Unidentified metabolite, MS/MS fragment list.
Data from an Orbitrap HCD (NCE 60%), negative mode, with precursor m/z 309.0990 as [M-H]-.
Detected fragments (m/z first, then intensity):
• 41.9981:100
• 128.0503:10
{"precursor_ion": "C16H13N4O3-", "formula": "C16H14N4O3", "smiles": "C1CN(C(=O)c2ccnc3ccccc23)CC2C(=O)NC(=O)N12"}
